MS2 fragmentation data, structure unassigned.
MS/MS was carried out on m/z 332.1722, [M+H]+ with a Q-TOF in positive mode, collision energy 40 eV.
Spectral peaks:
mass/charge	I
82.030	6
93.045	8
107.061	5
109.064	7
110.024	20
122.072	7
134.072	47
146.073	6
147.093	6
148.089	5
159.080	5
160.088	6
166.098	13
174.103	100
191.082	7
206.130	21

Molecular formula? C16H21N5O3
2D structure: COC1CC(CNC(=O)c2cc(C)no2)N(c2cc(C)ncn2)C1
